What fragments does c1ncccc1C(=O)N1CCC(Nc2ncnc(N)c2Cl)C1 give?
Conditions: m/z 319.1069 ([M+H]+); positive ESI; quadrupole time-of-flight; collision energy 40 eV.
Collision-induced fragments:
Tall, over 30%: [78.035 [C5H4N+]; 106.029 [C6H4NO+]; 169.028 [C6H6ClN4+]; 197.060 [C8H10ClN4+]]
Medium, 5 to 30%: [142.018 [C5H5ClN3+]; 145.028 [C4H6ClN4+]; 240.066 [C9H11ClN5O+]; 319.108 [C14H16ClN6O+]]
